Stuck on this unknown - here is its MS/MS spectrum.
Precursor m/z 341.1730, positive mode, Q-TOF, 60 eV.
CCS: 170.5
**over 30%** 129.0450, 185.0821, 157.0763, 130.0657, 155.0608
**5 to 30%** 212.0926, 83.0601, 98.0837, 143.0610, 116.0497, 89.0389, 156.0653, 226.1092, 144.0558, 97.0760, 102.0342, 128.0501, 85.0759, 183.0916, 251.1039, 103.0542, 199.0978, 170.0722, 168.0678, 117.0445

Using [M+H]+, the arithmetic 341.1730 - 1.0073 gives 340.1657 Da for M.
Candidates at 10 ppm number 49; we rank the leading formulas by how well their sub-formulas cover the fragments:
C17H20N6O2 +2.8 ppm, 100%
C12H18F2N10 -7.9 ppm, 89%
C14H24N6O2S -7.1 ppm, 83%
Looks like C17H20N6O2 is the answer: fragments fit, +2.8 ppm, RDBE 11.
The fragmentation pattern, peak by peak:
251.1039 C13H11N6+, loss of C4H10O2
226.1092 C12H12N5+, loss of C5H9NO2
212.0926 C11H10N5+, loss of C6H11NO2
185.0821 C10H9N4+, loss of C7H12N2O2
98.0837 C5H10N2+, loss of C12H11N4O2
97.0760 C5H9N2+, loss of C12H12N4O2
85.0759 C4H9N2+, loss of C13H12N4O2
83.0601 C4H7N2+, loss of C13H14N4O2
Fragment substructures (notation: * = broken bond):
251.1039 *c1nnc2c3ccccc3c(N3CCN(*)CC3)nn12
185.0821 *c1nn2c(C)nnc2c2ccccc12
85.0759 *N1CCN(*)CC1
83.0601 *N1CCN(*)CC1
Confirmed: C1CN(C(=O)COC)CCN1c1nn2c(C)nnc2c2ccccc12 (C17H20N6O2).
